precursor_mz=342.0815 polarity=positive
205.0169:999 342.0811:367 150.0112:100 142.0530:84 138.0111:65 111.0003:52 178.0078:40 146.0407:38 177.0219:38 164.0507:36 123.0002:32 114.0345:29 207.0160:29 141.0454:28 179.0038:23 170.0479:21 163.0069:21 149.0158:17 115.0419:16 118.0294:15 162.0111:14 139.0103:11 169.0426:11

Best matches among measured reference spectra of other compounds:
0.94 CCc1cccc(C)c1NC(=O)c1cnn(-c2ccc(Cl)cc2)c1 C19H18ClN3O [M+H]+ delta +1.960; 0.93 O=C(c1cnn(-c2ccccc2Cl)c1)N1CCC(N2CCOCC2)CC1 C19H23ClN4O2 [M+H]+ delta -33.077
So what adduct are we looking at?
[M+H]+
State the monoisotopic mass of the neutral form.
341.0731
Give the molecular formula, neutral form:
C18H13ClFN3O
Structure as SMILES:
O=C(c1cnn(-c2ccccc2Cl)c1)N1CCc2ccc(F)cc21
Instrument:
Bruker timsTOF Pro 2
Energy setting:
20/40/60 eV combined
CCS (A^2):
179.2
